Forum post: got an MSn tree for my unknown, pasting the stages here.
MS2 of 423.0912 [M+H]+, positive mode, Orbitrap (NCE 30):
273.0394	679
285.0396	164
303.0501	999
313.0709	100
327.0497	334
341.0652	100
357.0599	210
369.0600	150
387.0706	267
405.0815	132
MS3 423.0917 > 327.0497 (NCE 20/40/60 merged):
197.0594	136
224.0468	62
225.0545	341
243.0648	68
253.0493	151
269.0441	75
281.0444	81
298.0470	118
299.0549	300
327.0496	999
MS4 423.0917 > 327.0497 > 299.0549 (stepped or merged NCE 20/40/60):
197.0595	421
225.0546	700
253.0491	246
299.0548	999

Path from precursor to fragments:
C19H19O11+ -(C2H8O4)-> C17H11O7+ -(CO)-> C16H11O6+
Formula: C19H18O11
Class: Benzopyrans / 1-benzopyrans
Np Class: Shikimates and Phenylpropanoids; Xanthones
Name: Isomangiferin
Smiles: O=c1c2cc(O)c(O)cc2oc2c(C3OC(CO)C(O)C(O)C3O)c(O)cc(O)c12
Reported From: Iris domestica, Mangifera indica, among others
